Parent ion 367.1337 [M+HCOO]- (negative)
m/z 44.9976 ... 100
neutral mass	322.1354
candidate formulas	C14H16F2N6O (+0.4 ppm), C9H22N8OS2 (-0.9 ppm), C10H21F3N2O6 (+1.0 ppm), C14H24FO5P (+3.0 ppm), C11H23ClN6OS (+3.8 ppm); 23 CHNOPSFCl formulas within 5 ppm
formula	C14H16F2N6O
rdbe	9
smiles	CN(C(=O)c1cn(C)nc1C(F)F)C1CN(c2cnccn2)C1
instrument	Orbitrap ID-X
collision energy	60% (normalized)
